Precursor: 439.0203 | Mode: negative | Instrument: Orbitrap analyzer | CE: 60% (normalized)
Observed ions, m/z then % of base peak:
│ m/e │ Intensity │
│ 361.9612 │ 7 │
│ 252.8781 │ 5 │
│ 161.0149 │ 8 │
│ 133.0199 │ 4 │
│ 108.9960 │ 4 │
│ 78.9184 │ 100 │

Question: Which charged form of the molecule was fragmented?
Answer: [M-H]-
Question: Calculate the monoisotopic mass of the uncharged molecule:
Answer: 440.0296
Question: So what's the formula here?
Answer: C17H15BrF2N4O3
Question: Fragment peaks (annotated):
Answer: 78.9184 Br-
Question: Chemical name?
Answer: Binimetinib
Question: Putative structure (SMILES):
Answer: Cn1cnc2c(F)c(Nc3ccc(Br)cc3F)c(C(=O)NOCCO)cc21
